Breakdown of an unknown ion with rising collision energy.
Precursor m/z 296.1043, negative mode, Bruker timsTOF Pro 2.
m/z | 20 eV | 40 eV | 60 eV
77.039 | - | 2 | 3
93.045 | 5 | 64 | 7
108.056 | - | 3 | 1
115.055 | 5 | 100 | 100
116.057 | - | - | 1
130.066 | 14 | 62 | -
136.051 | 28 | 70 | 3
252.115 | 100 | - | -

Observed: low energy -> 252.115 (C15H14N3O-) base peak; high energy -> 115.055 (C9H7-) base peak.
{"adduct": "[M-H]-", "fragments": "252.115 C15H14N3O-; 136.051 C6H6N3O-; 130.066 C9H8N-; 115.055 C9H7-; 93.045 C5H5N2-", "formula": "C16H15N3O3", "smiles": "Cc1cc(C(=O)NC2CC(C(=O)O)c3ccccc32)ncn1", "name": "3-(6-methylpyrimidine-4-amido)-2,3-dihydro-1H-indene-1-carboxylic acid"}
